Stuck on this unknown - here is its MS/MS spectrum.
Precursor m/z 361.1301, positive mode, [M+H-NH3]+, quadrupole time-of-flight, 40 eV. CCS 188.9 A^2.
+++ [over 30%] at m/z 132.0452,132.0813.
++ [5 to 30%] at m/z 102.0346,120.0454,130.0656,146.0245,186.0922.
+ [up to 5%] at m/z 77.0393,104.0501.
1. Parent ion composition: C20H17N4O3+
2. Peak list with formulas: 186.0922 C12H12NO+, 132.0813 C9H10N+, 132.0452 C8H6NO+, 130.0656 C9H8N+, 102.0346 C7H4N+
3. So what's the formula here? C20H19N5O3
4. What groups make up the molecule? amide, benzene ring
5. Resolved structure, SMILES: NC(=O)C1Cc2ccccc2CN1C(=O)CCn1nnc2ccccc2c1=O
6. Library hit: 2-[3-(4-oxo-3,4-dihydro-1,2,3-benzotriazin-3-yl)propanoyl]-1,2,3,4-tetrahydroisoquinoline-3-carboxamide
